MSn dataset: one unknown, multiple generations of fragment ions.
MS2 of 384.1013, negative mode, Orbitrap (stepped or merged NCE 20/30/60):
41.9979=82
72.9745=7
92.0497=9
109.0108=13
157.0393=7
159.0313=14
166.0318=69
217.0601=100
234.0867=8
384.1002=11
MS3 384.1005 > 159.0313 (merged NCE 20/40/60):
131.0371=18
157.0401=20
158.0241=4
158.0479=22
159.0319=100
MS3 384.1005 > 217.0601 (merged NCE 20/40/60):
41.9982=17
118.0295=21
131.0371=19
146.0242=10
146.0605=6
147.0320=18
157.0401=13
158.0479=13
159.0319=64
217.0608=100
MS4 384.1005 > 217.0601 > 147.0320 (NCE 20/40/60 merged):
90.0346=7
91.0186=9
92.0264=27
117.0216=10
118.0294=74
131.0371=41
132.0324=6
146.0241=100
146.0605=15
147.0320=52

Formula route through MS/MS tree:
C19H18N3O4S- -(C8H9NOS)-> C11H9N2O3- -(C3H4NO)-> C8H5NO2-
Ionized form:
[M-H]-
MolecularFormula:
C19H19N3O4S
Write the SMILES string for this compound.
c1ccc(SCC(=O)NN2CC(=O)N(c3cccc(OC)c3)CC2=O)cc1
